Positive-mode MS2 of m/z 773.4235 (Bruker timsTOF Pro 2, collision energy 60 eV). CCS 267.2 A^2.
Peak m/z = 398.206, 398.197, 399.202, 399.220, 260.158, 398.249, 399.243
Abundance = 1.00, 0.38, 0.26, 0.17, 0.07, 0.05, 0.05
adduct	[2M+Na]+
formula	C20H29N3O4
precursor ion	C40H58N6NaO8+
rdbe	8
smiles	COCCC1(C(=O)N2CCC(Oc3ccnc(C(N)=O)c3)CC2)CCCC1
name	4-({1-[1-(2-methoxyethyl)cyclopentanecarbonyl]piperidin-4-yl}oxy)pyridine-2-carboxamide
